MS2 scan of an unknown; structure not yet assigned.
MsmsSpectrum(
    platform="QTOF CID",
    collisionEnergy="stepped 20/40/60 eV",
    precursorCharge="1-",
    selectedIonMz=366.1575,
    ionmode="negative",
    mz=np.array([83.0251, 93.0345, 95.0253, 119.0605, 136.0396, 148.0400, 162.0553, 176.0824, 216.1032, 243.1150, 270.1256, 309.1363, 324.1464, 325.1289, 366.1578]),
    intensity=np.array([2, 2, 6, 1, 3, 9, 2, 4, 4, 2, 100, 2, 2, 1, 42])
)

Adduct [M-H]- -> M = 366.1575 + 1.0073 = 367.1648 Da
Entry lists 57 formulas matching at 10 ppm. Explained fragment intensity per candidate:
C19H21N5O3 +0.9 ppm, 100%
C16H22FN5O4 -2.2 ppm, 100%
C14H22ClN9O +3.2 ppm, 100%
Result: C19H21N5O3 (+0.9 ppm, RDBE 12). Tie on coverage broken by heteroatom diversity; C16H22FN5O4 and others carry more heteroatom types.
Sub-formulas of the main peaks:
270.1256 C15H16N3O2-, loss of C4H4N2O
216.1032 C13H14NO2-, loss of C6H6N4O
176.0824 C9H10N3O-, loss of C10H10N2O2
148.0400 C8H6NO2-, loss of C11H14N4O
136.0396 C7H6NO2-, loss of C12H14N4O
95.0253 C4H3N2O-, loss of C15H17N3O2
Rough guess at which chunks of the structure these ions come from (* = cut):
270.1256 *Oc1cccc(C(=O)N2CCCCC2c2cn[nH]c2)c1
216.1032 *COc1cccc(C(=O)N2CCCCC2*)c1
176.0824 *C(=O)N1CCCCC1c1cn[nH]c1
95.0253 *Cc1noc(C)n1
Conclusion: 1-{3-[(5-methyl-1,2,4-oxadiazol-3-yl)methoxy]benzoyl}-2-(1H-pyrazol-4-yl)piperidine, C19H21N5O3, Cc1nc(COc2cccc(C(=O)N3CCCCC3c3cn[nH]c3)c2)no1.
